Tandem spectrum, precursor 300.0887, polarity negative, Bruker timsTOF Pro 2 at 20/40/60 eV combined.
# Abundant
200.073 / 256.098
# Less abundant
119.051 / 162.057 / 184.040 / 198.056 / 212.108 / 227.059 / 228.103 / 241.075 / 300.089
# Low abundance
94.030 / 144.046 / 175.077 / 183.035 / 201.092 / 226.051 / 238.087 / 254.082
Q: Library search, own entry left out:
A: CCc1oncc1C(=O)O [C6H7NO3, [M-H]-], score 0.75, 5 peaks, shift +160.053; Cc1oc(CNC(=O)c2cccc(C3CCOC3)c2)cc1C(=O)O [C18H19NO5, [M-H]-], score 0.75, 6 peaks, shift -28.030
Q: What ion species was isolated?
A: [M-H]-
Q: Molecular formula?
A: C16H15NO5
Q: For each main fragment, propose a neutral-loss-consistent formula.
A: 256.098 C15H14NO3-; 227.059 C13H9NO3-; 200.073 C12H10NO2-
Q: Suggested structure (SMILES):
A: O1CCc2cc(C(=O)NCc3cc(C(=O)O)c(C)o3)ccc21
